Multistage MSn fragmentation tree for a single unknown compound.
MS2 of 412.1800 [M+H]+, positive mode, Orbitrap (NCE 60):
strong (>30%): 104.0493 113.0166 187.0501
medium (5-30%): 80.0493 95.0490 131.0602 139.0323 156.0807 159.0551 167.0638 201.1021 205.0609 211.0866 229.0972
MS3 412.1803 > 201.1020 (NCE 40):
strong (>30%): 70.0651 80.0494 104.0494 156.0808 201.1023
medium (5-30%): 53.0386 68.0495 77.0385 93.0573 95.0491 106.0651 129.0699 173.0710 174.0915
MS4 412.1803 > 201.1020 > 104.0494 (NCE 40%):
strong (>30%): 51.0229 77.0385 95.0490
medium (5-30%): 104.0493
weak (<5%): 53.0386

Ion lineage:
C21H26N5O2S+ -(C9H13N3OS)-> C12H13N2O+
Formula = C21H25N5O2S
Smiles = CCCOc1cn(-c2ccccc2)nc1C(=O)NC1CCN(c2nccs2)CC1
